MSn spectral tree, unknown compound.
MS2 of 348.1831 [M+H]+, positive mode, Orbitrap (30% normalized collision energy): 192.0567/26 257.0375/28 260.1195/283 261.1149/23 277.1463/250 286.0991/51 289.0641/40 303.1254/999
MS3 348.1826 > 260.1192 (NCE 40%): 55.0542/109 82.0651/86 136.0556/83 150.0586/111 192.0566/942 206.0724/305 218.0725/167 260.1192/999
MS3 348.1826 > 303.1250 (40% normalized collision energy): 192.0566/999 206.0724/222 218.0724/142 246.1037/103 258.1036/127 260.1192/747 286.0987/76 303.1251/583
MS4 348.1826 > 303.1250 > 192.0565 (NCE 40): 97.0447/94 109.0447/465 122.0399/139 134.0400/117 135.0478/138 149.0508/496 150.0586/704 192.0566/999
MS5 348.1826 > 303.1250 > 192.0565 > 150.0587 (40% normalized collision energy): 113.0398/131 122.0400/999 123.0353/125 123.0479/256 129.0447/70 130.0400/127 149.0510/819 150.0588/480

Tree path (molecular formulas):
C17H23FN5O2+ -(C3H8N2O)-> C14H15FN3O+
C17H23FN5O2+ -(C2H7N)-> C15H16FN4O2+ -(C6H9NO)-> C9H7FN3O+ -(CNO)-> C8H7FN2+
1. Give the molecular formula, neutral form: C17H22FN5O2
2. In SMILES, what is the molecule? c1(-n2c(CC3CCN(C(=O)NCC)CC3)n[nH]c2=O)ccccc1F
